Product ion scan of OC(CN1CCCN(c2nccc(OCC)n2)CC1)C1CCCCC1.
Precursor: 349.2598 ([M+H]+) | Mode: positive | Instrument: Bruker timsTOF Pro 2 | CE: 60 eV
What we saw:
mass 82.029 intensity 17.4
mass 95.025 intensity 22.3
mass 124.052 intensity 100.0
mass 138.067 intensity 10.1
mass 150.067 intensity 14.4
mass 152.083 intensity 68.4
mass 164.083 intensity 10.6
mass 178.098 intensity 9.6
Collision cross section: 189.4
